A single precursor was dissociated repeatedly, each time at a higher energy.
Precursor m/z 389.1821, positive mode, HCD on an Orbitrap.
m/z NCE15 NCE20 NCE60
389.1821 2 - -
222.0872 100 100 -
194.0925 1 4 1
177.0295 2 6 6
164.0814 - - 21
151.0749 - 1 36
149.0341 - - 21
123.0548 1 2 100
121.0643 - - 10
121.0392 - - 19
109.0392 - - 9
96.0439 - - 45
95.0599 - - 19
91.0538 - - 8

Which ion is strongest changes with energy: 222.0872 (C10H12N3O3+) at the low end, 123.0548 (C6H7N2O+) at the high end.
- So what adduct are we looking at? [M+H]+
- Which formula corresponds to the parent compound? C19H24N4O5
- Canonical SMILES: CCNC(=O)Nc1ccc(OCC(=O)NCc2cc(OC)cc(OC)c2)nc1
- Putative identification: N-[(3,5-DIMETHOXYPHENYL)METHYL]-2-({5-[(ETHYLCARBAMOYL)AMINO]PYRIDIN-2-YL}OXY)ACETAMIDE
